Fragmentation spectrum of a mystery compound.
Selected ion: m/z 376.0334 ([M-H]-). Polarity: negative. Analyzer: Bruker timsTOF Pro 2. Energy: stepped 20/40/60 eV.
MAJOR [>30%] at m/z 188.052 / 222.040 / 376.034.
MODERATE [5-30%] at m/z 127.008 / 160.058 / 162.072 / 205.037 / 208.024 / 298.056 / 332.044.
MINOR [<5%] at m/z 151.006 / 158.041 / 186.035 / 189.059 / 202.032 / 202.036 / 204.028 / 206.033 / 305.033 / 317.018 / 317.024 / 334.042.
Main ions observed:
332.044 C16H12ClFN3S-, 222.040 C11H9FNOS-, 208.024 C10H7FNOS-
What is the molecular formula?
C17H13ClFN3O2S
Equivalents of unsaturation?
12
Molecule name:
N-(5-chloropyridin-2-yl)-2-[4-(4-fluorophenyl)-5-methyl-2-oxo-2,3-dihydro-1,3-thiazol-3-yl]acetamide
Connectivity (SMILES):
Cc1sc(=O)n(CC(=O)Nc2ccc(Cl)cn2)c1-c1ccc(F)cc1
